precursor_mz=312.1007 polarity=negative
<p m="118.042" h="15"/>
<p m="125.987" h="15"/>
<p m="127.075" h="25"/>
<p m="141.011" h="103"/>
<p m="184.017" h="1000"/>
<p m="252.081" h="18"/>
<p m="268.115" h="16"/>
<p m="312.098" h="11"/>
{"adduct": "[M-H]-", "formula": "C15H20ClNO4", "fragments": "184.017 C8H7ClNO2-; 141.011 C7H6ClO-", "smiles": "COc1cc(C(=O)NC(C)(CC(=O)O)C(C)C)ccc1Cl", "instrument": "Bruker timsTOF Pro 2", "collision_energy": "40 eV", "ccs": "173.9"}
